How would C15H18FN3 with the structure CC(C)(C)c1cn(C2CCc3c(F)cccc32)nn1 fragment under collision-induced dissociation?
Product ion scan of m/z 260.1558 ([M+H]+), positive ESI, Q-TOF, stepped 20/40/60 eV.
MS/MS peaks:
# Tall, over 30%
70.041 [C2H4N3+]
# Medium, 5 to 30%
99.119
# Short, up to 5%
136.070 [C9H9F+]
CCS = 241.4
